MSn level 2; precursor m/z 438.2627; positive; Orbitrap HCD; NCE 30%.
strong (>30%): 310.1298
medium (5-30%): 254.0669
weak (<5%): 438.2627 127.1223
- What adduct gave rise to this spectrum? [M+H]+
- Which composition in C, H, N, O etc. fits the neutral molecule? C23H31N7O2
- Likely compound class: Pyridines and derivatives / Pyrazolylpyridines
- Propose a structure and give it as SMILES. CCCN1CCN(C(=O)c2cnn(-c3cc(-c4nc(C(C)(C)C)no4)ccn3)c2C)CC1
